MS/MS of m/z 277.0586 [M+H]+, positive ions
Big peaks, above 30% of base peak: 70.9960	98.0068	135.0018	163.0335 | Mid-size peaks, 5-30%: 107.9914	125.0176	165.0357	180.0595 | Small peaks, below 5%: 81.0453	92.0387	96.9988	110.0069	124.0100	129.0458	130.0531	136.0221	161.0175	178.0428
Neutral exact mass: 276.0503. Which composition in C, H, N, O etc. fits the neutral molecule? C12H12N4S2. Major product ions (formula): 180.0595 C8H10N3S+, 165.0357 C7H7N3S+, 163.0335 C8H7N2S+, 135.0018 C6H3N2S+, 98.0068 C4H4NS+. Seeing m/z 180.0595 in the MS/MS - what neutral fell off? C4H3NS. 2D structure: CCc1nc(NCc2cscn2)c2ccsc2n1. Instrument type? Bruker timsTOF Pro 2. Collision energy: 60 eV.
